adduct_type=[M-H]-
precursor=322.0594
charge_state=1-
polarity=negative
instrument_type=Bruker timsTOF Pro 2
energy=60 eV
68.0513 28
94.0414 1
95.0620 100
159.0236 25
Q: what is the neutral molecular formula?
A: C10H12F3N5O2S
Q: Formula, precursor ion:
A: C10H11F3N5O2S-
Q: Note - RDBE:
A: 6
Q: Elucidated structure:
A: n1cc(NS(=O)(=O)c2c(C)cnn2C)cn1CC(F)(F)F
